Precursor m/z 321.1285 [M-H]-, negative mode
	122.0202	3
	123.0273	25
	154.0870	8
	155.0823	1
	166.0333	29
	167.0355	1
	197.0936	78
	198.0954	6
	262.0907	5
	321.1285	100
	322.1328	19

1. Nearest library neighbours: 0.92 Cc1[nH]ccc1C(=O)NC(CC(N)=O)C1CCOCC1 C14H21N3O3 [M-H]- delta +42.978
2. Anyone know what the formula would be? C16H22N2O3S
3. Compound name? 3-[(3-cyclopropylthiophen-2-yl)formamido]-3-(oxan-4-yl)propanamide
4. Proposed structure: NC(=O)CC(NC(=O)c1sccc1C1CC1)C1CCOCC1
5. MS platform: Bruker timsTOF Pro 2
6. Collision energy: stepped 20/40/60 eV
7. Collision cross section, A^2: 179.6
